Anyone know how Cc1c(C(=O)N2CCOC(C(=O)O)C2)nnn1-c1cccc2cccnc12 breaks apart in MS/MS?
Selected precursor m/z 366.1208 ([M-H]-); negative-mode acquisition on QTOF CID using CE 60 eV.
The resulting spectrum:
BIG PEAKS	143.0606, 181.0778, 206.0714
MID-SIZE PEAKS	82.0314, 130.0497, 141.0462, 152.0343, 167.0604, 180.0675, 181.0851, 182.0601, 194.0728, 209.0843
SMALL PEAKS	84.0434, 130.0537, 155.0635, 166.0672, 182.0495, 208.0626, 209.0702
